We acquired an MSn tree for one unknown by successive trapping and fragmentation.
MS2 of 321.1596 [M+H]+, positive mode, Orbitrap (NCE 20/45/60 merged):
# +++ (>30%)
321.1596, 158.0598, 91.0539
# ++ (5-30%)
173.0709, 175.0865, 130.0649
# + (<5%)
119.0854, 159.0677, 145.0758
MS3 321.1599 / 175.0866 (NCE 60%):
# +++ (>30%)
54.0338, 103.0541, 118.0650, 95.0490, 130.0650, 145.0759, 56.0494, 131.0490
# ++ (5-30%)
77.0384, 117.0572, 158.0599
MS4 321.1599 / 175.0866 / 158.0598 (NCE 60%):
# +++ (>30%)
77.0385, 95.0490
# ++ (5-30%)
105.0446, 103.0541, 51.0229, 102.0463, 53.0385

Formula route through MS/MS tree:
C20H21N2O2+, minus C10H10O gives C10H11N2O+, minus H3N gives C10H8NO+
Question: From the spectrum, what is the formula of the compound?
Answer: C20H20N2O2
Question: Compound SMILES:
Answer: c1(CNC(=O)C(CC)c2ccccc2)ccc(-c2ccoc2)nc1
